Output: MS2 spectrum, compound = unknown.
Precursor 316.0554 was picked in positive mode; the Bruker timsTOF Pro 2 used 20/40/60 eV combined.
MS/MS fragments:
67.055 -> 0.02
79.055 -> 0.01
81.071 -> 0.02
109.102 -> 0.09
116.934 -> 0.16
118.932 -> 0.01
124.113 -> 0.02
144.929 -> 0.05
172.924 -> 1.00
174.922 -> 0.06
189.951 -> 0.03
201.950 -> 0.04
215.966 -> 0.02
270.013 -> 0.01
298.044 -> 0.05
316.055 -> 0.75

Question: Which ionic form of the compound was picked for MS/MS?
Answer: [M+H]+
Question: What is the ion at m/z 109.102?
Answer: C8H13+
Question: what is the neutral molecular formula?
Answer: C13H18BrNO3
Question: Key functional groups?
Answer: amide, alcohol, furan, aryl bromide
Question: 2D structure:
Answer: O=C(c1cc(Br)co1)N1CCCC(CCO)CC1
